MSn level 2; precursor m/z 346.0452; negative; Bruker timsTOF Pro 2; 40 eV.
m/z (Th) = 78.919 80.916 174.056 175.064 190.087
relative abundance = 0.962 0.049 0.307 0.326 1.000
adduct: [M-H]-
formula: C17H18BrNO2
diagnostic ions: 78.919 = bromide
smiles: c1cccc(Br)c1C(=O)Nc1cc(C(C)(C)C)ccc1O
